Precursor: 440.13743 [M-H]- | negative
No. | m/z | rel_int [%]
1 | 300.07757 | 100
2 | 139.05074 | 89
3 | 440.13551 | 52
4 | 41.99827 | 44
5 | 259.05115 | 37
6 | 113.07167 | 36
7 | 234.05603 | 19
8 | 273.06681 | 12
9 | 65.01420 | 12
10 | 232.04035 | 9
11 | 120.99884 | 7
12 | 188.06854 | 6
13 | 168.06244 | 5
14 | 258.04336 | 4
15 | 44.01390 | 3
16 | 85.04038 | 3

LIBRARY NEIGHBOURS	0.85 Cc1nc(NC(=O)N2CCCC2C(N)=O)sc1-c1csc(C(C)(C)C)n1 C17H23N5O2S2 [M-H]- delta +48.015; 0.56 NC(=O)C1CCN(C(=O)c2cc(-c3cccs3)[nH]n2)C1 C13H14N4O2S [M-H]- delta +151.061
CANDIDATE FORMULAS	C19H22F3N5O2S (+0.2 ppm), C23H27Cl2F2NO (+2.1 ppm), C22H16FN9O (-3.4 ppm), C24H19F4N3O (-3.9 ppm); 105 CHNOPSFCl formulas within 5 ppm
FORMULA	C19H22F3N5O2S
FRAGMENTS	188.06854 C9H9F3N-, 168.06244 C9H8F2N-, 139.05074 C6H7N2O2-, 113.07167 C5H9N2O-, 65.01420 C3HN2-, 44.01390 CH2NO-, 41.99827 CNO-
DIAGNOSTIC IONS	41.99827 = cyanate
NAME	alpelisib
SMILES	Cc1nc(NC(=O)N2CCCC2C(N)=O)sc1-c1ccnc(C(C)(C)C(F)(F)F)c1
INSTRUMENT	Orbitrap ID-X, MSn scans merged into one pseudo-MS2
COLLISION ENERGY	NCE 20/30/40/60 merged
